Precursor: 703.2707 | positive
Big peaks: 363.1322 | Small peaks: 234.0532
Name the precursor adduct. [2M+Na]+
Write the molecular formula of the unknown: C19H20N2O4
Top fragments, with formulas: 363.1322 C19H20N2NaO4+
Proposed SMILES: Cc1[nH]c(=O)c(C(=O)N2CCCC(C(=O)O)C2)cc1-c1ccccc1
Instrument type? Bruker timsTOF Pro 2
CE: 40 eV
Collision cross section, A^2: 270.5
